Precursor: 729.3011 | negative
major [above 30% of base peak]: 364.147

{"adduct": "[2M-H]-", "formula": "C21H20FN3O2", "instrument": "Bruker timsTOF Pro 2", "collision_energy": "40 eV", "ccs": "253.1"}
